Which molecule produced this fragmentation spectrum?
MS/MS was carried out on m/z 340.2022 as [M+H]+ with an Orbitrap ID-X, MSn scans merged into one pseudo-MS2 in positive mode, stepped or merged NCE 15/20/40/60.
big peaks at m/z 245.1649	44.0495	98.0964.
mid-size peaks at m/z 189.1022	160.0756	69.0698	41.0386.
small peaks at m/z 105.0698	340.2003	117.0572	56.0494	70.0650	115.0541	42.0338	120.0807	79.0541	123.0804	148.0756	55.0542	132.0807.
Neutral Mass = 339.1947
Precursor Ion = C20H26N3O2+
Formula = C20H25N3O2
Rdbe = 10
Groups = urea; benzene ring; pyridine; piperidine
Smiles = Cc1cc(C)cc(NC(=O)N2CCCC(COc3ccncc3)C2)c1
